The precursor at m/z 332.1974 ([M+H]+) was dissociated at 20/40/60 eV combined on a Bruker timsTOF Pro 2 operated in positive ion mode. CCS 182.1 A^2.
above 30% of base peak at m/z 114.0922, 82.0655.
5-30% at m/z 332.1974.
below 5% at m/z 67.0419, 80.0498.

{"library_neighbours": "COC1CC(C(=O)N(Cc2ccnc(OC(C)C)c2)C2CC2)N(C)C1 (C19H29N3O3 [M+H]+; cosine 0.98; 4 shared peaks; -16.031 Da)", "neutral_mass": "331.1896", "formula": "C18H25N3O3", "precursor_ion": "C18H26N3O3+", "fragments": "114.0922 C6H12NO+; 82.0655 C5H8N+; 67.0419 C4H5N+", "smiles": "COCCN(Cc1ccc(C#N)cc1)C(=O)C1CC(OC)CN1C", "name": "(2S,4S)-N-[(4-cyanophenyl)methyl]-4-methoxy-N-(2-methoxyethyl)-1-methylpyrrolidine-2-carboxamide"}
